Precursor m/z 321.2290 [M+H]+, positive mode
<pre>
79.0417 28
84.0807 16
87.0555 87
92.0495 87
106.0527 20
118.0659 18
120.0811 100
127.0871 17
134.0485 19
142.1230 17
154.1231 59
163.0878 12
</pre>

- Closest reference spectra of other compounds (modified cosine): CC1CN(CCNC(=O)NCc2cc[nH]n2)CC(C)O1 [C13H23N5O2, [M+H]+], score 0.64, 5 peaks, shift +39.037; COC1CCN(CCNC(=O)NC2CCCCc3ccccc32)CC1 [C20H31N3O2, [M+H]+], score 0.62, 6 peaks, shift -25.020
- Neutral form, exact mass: 320.2212
- Formula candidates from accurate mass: C10H28N10S (-0.6 ppm), C17H28N4O2 (+1.6 ppm), C15H27F3N4 (+9.2 ppm); 14 CHNOPSFCl formulas within 10 ppm
- Molecular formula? C17H28N4O2
- Annotated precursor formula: C17H29N4O2+
- What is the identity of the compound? 3-[2-(2,6-dimethylmorpholin-4-yl)ethyl]-1-[1-(pyridin-4-yl)propyl]urea
- Propose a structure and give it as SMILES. O=C(NCCN1CC(C)OC(C)C1)NC(CC)c1ccncc1
- Instrument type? Bruker timsTOF Pro 2
- CE: 60 eV
- Collision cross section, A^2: 178.4
